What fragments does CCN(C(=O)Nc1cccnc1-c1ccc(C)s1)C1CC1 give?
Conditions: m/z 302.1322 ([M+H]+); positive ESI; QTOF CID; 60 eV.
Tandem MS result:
mz,intensity,formula
91.0300,104,C5H3N2+
155.0611,727,
156.0685,340,
158.0481,138,C9H6N2O+
159.0143,170,C9H5NS+
171.0561,274,C10H7N2O+
172.0221,444,C10H6NS+
173.0280,473,C10H7NS+
184.0639,339,
185.0709,207,C11H9N2O+
198.0254,347,C11H6N2S+
199.0330,999,C11H7N2S+
202.0204,334,C10H6N2OS+
217.0441,287,C11H9N2OS+
CCS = 170.2
